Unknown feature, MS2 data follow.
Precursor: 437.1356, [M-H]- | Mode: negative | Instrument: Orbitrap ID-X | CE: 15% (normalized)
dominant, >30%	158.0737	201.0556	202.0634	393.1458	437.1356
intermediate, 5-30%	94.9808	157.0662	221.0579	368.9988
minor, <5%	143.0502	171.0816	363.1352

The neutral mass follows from [M-H]- as 437.1356 + 1.0073 = 438.1429 Da.
131 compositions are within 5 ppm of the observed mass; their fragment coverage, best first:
C14H24FN6O7P +0.1 ppm, 91%
C12H26F3N6O4PS +0.6 ppm, 91%
C14H30ClF2N4O3PS -0.9 ppm, 91%
C16H22N8O5S -1.2 ppm, 91%
C26H21F3O3 -3.2 ppm, 89%
Candidate C26H21F3O3 preferred (-3.2 ppm, RDBE 15); candidates such as C16H22N8O5S achieve the same coverage only with more heteroatom kinds.
Assigned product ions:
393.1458 C25H20F3O-, loss of carbon dioxide (CO2)
363.1352 C24H18F3-, loss of C2H2O3
221.0579 C13H8F3-, loss of C13H12O3
202.0634 C12H10O3-, loss of C14H10F3
201.0556 C12H9O3-, loss of C14H11F3
171.0816 C12H11O-, loss of C14H9F3O2
158.0737 C11H10O-, loss of C15H10F3O2
157.0662 C11H9O-, loss of C15H11F3O2
143.0502 C10H7O-, loss of C16H13F3O2
Structure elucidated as OC(=O)CC(C#CC)c1ccc(OCc2cccc(-c3ccc(C(F)(F)F)cc3)c2)cc1; its formula is C26H21F3O3.
What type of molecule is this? Biphenyls and derivatives
